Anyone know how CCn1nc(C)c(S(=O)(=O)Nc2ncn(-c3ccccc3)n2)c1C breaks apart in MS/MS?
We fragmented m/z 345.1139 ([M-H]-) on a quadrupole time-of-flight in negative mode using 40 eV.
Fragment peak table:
94.053 2
95.062 9
123.093 100
131.049 4
158.015 5
187.055 84
227.062 9
345.115 11
CCS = 181.7
